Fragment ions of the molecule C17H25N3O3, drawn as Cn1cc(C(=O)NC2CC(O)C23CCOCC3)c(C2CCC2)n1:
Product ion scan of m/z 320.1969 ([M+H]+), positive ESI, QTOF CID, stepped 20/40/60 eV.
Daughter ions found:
{"data": [[82.029, 4, "C4H4NO+"], [94.065, 4, "C6H8N+"], [109.076, 4, "C6H9N2+"], [135.056, 53, "C7H7N2O+"], [135.092, 7, "C8H11N2+"], [137.107, 4, "C8H13N2+"], [163.087, 100, "C9H11N2O+"], [320.197, 19, "C17H26N3O3+"]]}
